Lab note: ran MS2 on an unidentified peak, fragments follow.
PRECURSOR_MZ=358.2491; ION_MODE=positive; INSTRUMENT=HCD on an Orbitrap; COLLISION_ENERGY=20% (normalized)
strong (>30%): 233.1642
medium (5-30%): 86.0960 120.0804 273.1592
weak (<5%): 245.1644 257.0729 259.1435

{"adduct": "[M+H]+", "formula": "C21H31N3O2", "smiles": "O=C(NC1CCCCC1)NC(Cc1ccccc1)C(=O)N1CCCCC1"}
